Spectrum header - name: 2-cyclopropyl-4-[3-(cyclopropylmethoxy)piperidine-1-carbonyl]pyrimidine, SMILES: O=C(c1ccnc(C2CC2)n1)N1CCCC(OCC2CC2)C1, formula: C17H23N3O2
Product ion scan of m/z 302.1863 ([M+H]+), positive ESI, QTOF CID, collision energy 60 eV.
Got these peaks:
m/z|rel_int (%)|annotation
80.050|9|C5H6N+
81.046|7|C4H5N2+
92.050|17|C6H6N+
93.045|12|C5H5N2+
93.057|10|C6H7N+
94.066|16|C6H8N+
119.061|67|C7H7N2+
121.076|100|C7H9N2+
